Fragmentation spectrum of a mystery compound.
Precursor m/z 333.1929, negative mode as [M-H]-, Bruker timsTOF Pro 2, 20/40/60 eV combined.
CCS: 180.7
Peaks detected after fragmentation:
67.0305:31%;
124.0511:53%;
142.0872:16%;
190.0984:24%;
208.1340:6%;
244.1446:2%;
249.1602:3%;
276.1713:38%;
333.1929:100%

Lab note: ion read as [M-H]-, so M = 333.1929 + 1.0073 = 334.2002 Da.
Within 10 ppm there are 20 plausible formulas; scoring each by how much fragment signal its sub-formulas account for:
C17H26N4O3 -0.9 ppm, 100%
C11H27N8O2P +2.1 ppm, 86%
C15H31N2O4P -5.9 ppm, 98%
C16H31ClN2O3 -6.4 ppm, 95%
C13H22N10O +7.1 ppm, 100%
C17H26N4O3 and C13H22N10O tie on the fragments. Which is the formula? C17H26N4O3 (-0.9 ppm, RDBE 7).
Fragments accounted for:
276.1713 C15H22N3O2-, loss of C2H3NO
208.1340 C12H18NO2-, loss of C5H7N3O
190.0984 C10H12N3O-, loss of C7H13NO2
142.0872 C7H12NO2-, loss of C10H13N3O
124.0511 C5H6N3O-, loss of C12H19NO2
67.0305 C3H3N2-, loss of C14H22N2O3
Substructures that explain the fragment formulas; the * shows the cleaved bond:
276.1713 *c1ccn(C2CCCN(C(=O)C3(COC)CCC3)C2)n1
208.1340 *C1CCCN(C(=O)C2(COC)CCC2)C1
190.0984 *CCCC(C*)n1ccc(C(=O)NC)n1
142.0872 *N(*)C(=O)C1(COC)CCC1
The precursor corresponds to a C17H26N4O3 species with structure CNC(=O)c1ccn(C2CCCN(C(=O)C3(COC)CCC3)C2)n1.
